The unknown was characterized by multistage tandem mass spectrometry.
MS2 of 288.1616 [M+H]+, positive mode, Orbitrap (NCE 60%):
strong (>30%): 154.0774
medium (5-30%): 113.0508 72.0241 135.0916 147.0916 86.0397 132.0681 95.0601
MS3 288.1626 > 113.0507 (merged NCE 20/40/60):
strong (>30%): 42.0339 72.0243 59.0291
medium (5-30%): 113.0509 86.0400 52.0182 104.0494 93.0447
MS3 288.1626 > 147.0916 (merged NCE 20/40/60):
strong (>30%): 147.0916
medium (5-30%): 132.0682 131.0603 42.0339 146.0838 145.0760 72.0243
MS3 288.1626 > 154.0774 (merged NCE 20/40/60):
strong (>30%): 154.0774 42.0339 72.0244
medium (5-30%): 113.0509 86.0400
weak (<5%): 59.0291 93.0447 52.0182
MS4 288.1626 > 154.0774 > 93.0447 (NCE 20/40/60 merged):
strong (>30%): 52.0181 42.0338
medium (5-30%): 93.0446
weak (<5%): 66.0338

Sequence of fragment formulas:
C15H19FN5+ -(C10H13N3)-> C5H6FN2+
C15H19FN5+ -(C6H8FN3)-> C9H11N2+
C15H19FN5+ -(C8H10N2)-> C7H9FN3+ -(C2H4FN)-> C5H5N2+
1. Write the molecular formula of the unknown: C15H18FN5
2. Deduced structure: Cc1cc(C)nc(C2CN(c3nc(C)nc(C)c3F)C2)n1
